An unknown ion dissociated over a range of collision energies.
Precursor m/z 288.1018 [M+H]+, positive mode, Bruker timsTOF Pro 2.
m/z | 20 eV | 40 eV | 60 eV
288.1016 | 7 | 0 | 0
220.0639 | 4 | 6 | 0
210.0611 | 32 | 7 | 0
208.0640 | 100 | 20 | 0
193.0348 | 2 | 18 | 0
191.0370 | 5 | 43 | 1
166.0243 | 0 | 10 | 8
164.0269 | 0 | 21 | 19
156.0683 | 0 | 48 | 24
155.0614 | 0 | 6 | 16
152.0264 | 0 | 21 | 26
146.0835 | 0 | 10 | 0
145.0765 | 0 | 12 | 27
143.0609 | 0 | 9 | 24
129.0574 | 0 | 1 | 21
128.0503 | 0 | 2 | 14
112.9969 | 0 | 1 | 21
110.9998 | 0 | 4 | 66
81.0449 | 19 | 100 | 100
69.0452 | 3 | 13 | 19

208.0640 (C10H11ClN3+) dominates at low energy and 81.0449 (C4H5N2+) at high energy.
FRAGMENTS	208.0640 C10H11ClN3+, 191.0370 C10H8ClN2+, 156.0683 C10H8N2+, 143.0609 C9H7N2+, 110.9998 C6H4Cl+, 81.0449 C4H5N2+, 69.0452 C3H5N2+
FORMULA	C14H14ClN5
SMILES	Cc1c(NCc2ncc[nH]2)cnn1-c1cccc(Cl)c1
